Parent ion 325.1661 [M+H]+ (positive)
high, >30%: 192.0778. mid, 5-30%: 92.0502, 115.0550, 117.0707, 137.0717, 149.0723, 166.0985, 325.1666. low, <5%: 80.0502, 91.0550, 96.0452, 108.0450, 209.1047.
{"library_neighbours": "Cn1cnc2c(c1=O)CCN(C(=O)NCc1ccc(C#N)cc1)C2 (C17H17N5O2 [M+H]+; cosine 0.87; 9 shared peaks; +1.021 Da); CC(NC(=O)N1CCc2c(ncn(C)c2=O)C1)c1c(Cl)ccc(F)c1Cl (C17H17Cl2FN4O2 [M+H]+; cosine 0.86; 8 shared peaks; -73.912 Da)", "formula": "C18H20N4O2", "groups": "urea, benzene ring, pyrimidine", "smiles": "Cn1cnc2c(c1=O)CCN(C(=O)NC1Cc3ccccc3C1)C2", "instrument": "Bruker timsTOF Pro 2", "collision_energy": "20/40/60 eV combined", "ccs": "181.6"}
